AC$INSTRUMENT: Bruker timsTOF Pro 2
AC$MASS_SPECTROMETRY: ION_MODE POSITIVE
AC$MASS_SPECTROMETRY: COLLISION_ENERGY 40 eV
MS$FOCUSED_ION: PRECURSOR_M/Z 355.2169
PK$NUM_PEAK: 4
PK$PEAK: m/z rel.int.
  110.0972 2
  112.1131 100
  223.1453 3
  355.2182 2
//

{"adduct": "[M+H]+", "formula": "C17H30N4O2S", "precursor_ion": "C17H31N4O2S+", "smiles": "C1CN(C)CCC1CN(CCOC)C(=O)c1nnc(C(C)(C)C)s1"}
